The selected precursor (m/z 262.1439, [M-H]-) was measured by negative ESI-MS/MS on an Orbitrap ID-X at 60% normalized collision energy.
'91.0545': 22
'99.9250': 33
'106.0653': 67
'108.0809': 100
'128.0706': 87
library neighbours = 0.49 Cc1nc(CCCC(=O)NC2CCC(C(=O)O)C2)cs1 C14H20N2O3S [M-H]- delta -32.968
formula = C15H21NO3
fragments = 128.0706 C6H10NO2-; 108.0809 C7H10N-; 106.0653 C7H8N-
rdbe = 6
smiles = O=C(O)C1(NC(CO)Cc2ccccc2)CCCC1
